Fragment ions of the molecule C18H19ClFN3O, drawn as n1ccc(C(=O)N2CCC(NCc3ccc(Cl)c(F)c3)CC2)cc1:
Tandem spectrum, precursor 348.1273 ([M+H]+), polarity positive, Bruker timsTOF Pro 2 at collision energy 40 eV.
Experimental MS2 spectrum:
# intense (above 30% of base peak)
106.029 [C6H4NO+]; 143.006 [C7H5ClF+]
# moderate (5-30%)
78.034 [C5H4N+]; 135.056 [C7H7N2O+]; 189.103 [C11H13N2O+]
Ion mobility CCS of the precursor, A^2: 183.3
